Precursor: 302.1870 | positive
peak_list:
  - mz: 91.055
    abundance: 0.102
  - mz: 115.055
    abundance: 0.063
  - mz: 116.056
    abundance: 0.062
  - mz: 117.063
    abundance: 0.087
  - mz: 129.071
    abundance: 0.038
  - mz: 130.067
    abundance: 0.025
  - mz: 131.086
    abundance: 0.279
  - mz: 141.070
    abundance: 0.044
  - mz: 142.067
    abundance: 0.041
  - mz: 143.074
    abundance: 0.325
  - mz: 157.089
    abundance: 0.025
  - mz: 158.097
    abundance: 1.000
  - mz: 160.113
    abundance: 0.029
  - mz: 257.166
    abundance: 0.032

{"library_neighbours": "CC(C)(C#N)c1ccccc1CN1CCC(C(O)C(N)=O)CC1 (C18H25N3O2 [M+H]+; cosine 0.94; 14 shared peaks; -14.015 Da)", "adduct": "[M+H]+", "neutral_mass": "301.1790", "candidate_formulas": "C9H25ClFN7O (+1.4 ppm), C17H23N3O2 (+2.3 ppm), C10H20FN9O (+7.4 ppm); 15 CHNOPSFCl formulas within 10 ppm", "formula": "C17H23N3O2", "fragments": "158.097 C11H12N+; 143.074 C10H9N+; 142.067 C10H8N+; 141.070 C11H9+; 131.086 C10H11+; 129.071 C10H9+; 115.055 C9H7+; 91.055 C7H7+", "diagnostic_ions": "91.055 = benzyl/tropylium", "rdbe": "8", "name": "1-{[2-(1-cyano-1-methylethyl)phenyl]methyl}-3-hydroxypiperidine-3-carboxamide", "smiles": "CC(C)(C#N)c1ccccc1CN1CCCC(O)(C(N)=O)C1", "instrument": "Bruker timsTOF Pro 2", "collision_energy": "40 eV", "ccs": "169.5"}
